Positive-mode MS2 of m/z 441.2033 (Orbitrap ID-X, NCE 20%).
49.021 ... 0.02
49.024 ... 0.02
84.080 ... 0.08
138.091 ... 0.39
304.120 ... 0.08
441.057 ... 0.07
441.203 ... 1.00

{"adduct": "[M+H]+", "neutral_mass": "440.1961", "formula": "C25H24N6O2", "precursor_ion": "C25H25N6O2+", "fragments": "304.120 C17H14N5O+, 138.091 C8H12NO+, 84.080 C5H10N+", "diagnostic_ions": "84.080 = tetrahydropyridinium (piperidine type)", "smiles": "C1CC(n2nc(-c3ccc(Oc4ccccc4)cc3)c3c(N)ncnc32)CN(C(=O)C=C)C1", "name": "Ibrutinib"}
